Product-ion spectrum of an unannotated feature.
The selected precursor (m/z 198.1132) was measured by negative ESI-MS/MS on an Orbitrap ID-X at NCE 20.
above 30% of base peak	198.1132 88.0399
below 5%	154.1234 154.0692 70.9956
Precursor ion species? [M-H]-
exact_mass_neutral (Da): 199.1208
Annotated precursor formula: C10H16NO3-
m/z 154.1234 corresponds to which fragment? C9H16NO-
Which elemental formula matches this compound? C10H17NO3
Total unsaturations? 3
SMILES: C1CCCC(C(=O)NC(C)C(=O)O)C1
